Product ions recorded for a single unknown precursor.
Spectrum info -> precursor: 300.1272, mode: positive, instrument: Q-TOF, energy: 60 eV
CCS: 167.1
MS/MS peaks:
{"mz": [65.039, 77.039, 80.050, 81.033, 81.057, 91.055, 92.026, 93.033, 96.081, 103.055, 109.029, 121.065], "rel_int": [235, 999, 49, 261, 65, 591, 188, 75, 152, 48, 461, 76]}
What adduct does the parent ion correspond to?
[M+H]+
Determine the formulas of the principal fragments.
91.055 C7H7+, 81.033 C5H5O+, 77.039 C6H5+
The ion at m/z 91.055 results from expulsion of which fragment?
C7H15NO4S
What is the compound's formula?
C14H21NO4S
Substructures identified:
alcohol, sulfonamide, benzene ring, pyrrolidine
What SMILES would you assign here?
CCOc1ccc(S(=O)(=O)N2CC(C)C(CO)C2)cc1
Compound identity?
[(3S,4S)-1-(4-ethoxybenzenesulfonyl)-4-methylpyrrolidin-3-yl]methanol
